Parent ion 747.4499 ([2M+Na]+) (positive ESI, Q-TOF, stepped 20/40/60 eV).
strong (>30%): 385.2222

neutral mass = 362.2318
formula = C19H30N4O3
